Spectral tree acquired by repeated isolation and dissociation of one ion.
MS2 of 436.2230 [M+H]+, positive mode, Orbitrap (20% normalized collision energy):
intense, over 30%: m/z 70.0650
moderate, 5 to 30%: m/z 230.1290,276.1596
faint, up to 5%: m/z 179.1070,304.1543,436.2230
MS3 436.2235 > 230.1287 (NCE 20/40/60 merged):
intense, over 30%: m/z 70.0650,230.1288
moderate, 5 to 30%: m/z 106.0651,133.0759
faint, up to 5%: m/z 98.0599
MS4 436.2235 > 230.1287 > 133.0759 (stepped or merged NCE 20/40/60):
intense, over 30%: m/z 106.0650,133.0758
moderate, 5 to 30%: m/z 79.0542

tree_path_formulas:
C25H30N3O4+ -(C12H14O3)-> C13H16N3O+ -(C5H7NO)-> C8H9N2+
FORMULA: C25H29N3O4
NAME: 2-(3,4-DIETHOXYPHENYL)-1-{2-[3-(2-METHYLPHENYL)-1,2,4-OXADIAZOL-5-YL]PYRROLIDIN-1-YL}ETHAN-1-ONE
SMILES: CCOc1ccc(CC(=O)N2CCCC2c2nc(-c3ccccc3C)no2)cc1OCC
